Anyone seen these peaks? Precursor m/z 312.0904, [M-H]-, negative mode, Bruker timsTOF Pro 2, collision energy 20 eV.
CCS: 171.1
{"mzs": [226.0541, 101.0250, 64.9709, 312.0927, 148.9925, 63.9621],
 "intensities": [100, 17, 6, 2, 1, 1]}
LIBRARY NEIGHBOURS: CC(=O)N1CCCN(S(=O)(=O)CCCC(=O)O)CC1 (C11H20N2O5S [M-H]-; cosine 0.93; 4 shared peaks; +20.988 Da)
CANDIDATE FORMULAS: C14H19NO5S (-2.3 ppm), C9H18Cl2FN7 (-2.6 ppm), C9H14F3N5O4 (-6.7 ppm); 43 CHNOPSFCl formulas within 10 ppm
FORMULA: C14H19NO5S
FRAGMENTS: 226.0541 C10H12NO3S-, 64.9709 HO2S-
SMILES: COc1ccc2c(c1)CN(S(=O)(=O)CCCC(=O)O)CC2
